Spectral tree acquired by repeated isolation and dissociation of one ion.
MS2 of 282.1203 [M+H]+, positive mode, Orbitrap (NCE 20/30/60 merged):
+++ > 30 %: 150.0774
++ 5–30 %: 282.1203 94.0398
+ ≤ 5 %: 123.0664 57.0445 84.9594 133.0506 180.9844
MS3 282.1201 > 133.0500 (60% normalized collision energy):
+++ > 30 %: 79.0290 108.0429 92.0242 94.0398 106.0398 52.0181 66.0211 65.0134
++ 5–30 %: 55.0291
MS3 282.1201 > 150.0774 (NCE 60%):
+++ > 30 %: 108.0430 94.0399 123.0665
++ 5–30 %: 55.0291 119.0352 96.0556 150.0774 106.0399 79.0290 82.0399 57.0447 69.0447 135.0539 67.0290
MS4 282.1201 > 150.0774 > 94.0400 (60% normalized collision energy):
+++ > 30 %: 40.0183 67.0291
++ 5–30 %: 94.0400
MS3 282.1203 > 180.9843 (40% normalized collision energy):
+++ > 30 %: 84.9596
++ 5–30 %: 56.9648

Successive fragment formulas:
C11H16N5O4+ -(C6H7N5)-> C5H9O4+
C11H16N5O4+ -(C5H8O4)-> C6H8N5+ -(C2H4N2)-> C4H4N3+
1. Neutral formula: C11H15N5O4
2. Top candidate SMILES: n1cnc2c(ncn2C2OC(CO)C(O)C2O)c1NC
3. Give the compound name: N6-Methyladenosine
